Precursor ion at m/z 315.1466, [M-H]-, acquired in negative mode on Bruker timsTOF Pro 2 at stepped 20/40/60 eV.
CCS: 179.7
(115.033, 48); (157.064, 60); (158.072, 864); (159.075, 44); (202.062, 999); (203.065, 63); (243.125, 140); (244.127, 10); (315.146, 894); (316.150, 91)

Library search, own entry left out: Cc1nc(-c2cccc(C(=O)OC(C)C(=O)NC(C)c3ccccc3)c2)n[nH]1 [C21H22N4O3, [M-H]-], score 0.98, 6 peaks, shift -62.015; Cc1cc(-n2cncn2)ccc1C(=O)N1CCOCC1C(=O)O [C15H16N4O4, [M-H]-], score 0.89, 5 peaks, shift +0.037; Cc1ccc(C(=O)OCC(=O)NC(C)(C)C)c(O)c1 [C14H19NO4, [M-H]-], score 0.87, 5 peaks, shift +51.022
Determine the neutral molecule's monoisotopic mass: 316.1535
Formulas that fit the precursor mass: C16H20N4O3 (+1.1 ppm), C14H22F2N4S (+1.7 ppm), C14H25N2O4P (-4.2 ppm), C9H25FN6OS2 (+7.4 ppm), C13H24N4O3S (-9.6 ppm); 37 CHNOPSFCl formulas within 10 ppm
What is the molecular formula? C16H20N4O3
Note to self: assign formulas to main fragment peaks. 243.125 C13H15N4O-, 202.062 C10H8N3O2-, 158.072 C9H8N3-
Degrees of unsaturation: 9
2D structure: Cc1nc(-c2cccc(C(=O)OC(C)C(=O)NC(C)C)c2)n[nH]1
